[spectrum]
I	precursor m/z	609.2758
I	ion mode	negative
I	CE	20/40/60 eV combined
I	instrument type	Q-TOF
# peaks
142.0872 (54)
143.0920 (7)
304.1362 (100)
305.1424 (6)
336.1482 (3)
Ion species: [2M-H]-
State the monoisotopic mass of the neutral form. 305.1427
Chemical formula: C17H20FNO3
Can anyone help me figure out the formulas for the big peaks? 142.0872 C7H12NO2-
Candidate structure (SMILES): CC1CN(C(=O)CC=Cc2ccc(F)cc2)CCC1C(=O)O
